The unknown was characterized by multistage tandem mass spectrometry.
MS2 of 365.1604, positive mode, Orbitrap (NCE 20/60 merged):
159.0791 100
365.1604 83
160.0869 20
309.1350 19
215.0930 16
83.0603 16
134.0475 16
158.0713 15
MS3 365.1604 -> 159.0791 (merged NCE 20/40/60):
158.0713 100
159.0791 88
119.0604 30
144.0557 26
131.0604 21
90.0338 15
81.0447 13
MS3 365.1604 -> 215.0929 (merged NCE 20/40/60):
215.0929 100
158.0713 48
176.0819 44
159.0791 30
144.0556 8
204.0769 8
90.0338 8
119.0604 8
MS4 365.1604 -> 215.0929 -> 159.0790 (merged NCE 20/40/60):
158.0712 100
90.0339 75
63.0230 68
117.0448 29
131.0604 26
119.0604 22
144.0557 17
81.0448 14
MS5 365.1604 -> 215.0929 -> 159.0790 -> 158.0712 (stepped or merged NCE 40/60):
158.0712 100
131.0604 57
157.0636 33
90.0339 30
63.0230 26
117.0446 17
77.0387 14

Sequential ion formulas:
C20H21N4O3+ -(C11H12NO3)-> C9H9N3+
C20H21N4O3+ -(C9H10O2)-> C11H11N4O+ -(C2H2NO)-> C9H9N3+ -(H)-> C9H8N3+
ADDUCT: [M+H]+
FORMULA: C20H20N4O3
SMILES: Cc1nccn1-c1ccnc(C(=O)NCCc2ccc3c(c2)OCCO3)c1
